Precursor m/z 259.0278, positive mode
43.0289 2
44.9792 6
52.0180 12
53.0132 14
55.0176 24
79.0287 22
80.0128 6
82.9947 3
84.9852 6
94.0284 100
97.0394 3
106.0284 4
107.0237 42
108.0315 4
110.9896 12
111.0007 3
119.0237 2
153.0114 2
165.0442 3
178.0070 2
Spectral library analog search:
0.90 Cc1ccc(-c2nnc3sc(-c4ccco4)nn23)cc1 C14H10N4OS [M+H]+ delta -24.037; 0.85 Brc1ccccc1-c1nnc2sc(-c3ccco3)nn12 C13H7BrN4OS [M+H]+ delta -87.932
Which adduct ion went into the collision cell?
[M+H]+
Determine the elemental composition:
C11H6N4O2S
Predicted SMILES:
c1coc(-c2nn3c(-c4ccco4)nnc3s2)c1
Instrument:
Orbitrap ID-X
Collision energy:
NCE 60
